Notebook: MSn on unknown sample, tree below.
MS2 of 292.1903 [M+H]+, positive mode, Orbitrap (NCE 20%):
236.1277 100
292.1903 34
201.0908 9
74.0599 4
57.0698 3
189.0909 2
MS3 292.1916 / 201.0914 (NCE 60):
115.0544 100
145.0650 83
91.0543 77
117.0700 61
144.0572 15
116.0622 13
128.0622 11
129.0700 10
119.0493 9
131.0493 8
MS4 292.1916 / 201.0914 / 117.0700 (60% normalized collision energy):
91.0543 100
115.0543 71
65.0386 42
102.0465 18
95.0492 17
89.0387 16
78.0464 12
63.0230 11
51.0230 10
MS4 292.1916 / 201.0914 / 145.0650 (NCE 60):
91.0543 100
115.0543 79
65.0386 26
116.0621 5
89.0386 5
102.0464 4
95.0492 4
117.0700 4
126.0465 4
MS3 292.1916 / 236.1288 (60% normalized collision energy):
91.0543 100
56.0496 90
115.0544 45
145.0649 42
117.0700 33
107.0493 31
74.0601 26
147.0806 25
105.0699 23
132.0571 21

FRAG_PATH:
C17H26NO3+, minus C4H13NO gives C13H13O2+, minus C4H4O2 gives C9H9+
C17H26NO3+, minus C4H13NO gives C13H13O2+, minus C3H4O gives C10H9O+
C17H26NO3+, minus C4H8 gives C13H18NO3+
What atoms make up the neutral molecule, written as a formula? C17H25NO3
Name: Levobunolol
Elucidated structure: CC(C)(C)NCC(O)COc1cccc2c1CCCC2=O
